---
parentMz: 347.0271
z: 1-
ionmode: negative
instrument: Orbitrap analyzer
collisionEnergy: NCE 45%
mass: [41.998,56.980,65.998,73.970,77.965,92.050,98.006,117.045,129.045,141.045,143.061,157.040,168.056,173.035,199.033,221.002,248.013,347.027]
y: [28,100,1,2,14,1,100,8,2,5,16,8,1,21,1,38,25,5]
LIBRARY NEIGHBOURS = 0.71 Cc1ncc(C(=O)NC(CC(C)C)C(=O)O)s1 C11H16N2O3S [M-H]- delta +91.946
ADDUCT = [M-H]-
CANDIDATE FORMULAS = C11H10F2N4O5S (+1.1 ppm), C14H12N4O3S2 (-2.0 ppm), C11H13N2O9P (-4.3 ppm); 72 CHNOPSFCl formulas within 5 ppm
FORMULA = C14H12N4O3S2
FRAGMENTS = 248.013 C10H6N3O3S-; 98.006 C4H4NS-; 41.998 CNO-
DIAGNOSTIC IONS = 41.998 = cyanate
GROUPS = amide; sulfonamide; benzene ring; pyrazole; thiazole
SMILES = Cc1ncc(C(=O)NS(=O)(=O)c2cnn(-c3ccccc3)c2)s1
